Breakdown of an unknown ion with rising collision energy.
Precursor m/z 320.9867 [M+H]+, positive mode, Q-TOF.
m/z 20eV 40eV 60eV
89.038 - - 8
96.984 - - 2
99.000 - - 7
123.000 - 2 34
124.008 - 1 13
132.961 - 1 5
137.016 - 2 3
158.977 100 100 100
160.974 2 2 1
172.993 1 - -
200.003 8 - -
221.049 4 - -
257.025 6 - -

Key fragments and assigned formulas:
158.977 C7H5Cl2+; 123.000 C7H4Cl+
Empirical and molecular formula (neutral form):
C11H10Cl2N2O3S
Identity:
5-{[(2,6-dichlorophenyl)methanesulfonyl]methyl}-3-methyl-1,2,4-oxadiazole
Any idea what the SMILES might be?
c1(CS(=O)(=O)Cc2c(Cl)cccc2Cl)nc(C)no1
